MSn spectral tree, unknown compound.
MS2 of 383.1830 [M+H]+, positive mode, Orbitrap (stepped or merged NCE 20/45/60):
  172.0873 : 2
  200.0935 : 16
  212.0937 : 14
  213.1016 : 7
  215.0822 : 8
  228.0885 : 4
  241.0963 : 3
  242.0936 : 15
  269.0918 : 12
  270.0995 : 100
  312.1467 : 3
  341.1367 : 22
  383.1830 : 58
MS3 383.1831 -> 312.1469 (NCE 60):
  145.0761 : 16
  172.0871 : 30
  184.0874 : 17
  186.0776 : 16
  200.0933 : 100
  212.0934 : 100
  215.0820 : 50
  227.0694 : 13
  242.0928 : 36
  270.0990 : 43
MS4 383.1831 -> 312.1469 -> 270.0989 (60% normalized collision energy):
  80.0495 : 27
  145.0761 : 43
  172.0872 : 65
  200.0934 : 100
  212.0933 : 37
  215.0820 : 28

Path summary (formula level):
C19H23N6O3+ -(C3H5NO)-> C16H18N5O2+ -(C3H6)-> C13H12N5O2+
1. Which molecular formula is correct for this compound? C19H22N6O3
2. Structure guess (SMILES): CC(Oc1ccc2c(c1)OCCn1cc(-c3ncnn3C(C)C)nc1-2)C(N)=O
